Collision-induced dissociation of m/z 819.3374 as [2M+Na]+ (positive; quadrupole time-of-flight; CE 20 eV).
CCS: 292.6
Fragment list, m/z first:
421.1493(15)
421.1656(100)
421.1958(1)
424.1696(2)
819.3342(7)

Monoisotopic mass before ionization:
398.1754
Give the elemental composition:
C21H23FN4O3
